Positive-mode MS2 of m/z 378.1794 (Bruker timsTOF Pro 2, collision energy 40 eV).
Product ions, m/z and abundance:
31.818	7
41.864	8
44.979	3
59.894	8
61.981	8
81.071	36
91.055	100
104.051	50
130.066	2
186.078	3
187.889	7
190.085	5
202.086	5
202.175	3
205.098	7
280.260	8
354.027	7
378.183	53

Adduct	[M+Na]+
Candidate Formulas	C20H25N3O3 (+1.7 ppm), C10H23F2N9O3 (+2.8 ppm), C13H22FN9O2 (+6.0 ppm); 45 CHNOPSFCl formulas within 10 ppm
Formula	C20H25N3O3
Rdbe	10
Smiles	c1ccccc1C1CCC(C(=O)N2CCOC(c3noc(C)n3)C2)CC1
